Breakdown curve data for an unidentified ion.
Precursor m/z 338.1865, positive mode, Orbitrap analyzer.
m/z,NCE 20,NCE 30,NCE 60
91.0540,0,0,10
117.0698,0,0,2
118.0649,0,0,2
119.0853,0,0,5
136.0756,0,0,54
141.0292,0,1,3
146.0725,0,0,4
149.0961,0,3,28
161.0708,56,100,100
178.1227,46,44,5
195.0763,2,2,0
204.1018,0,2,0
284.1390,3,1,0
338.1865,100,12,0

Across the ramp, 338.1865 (C20H24N3O2+) is the base peak at the low end and 161.0708 (C9H9N2O+) at the high end.
- What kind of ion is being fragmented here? [M+H]+
- State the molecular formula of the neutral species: C20H23N3O2
- Structure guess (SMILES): COc1ccc2c(c1)CCN(C(=O)Nc1ccc3c(n1)CCC3)CC2
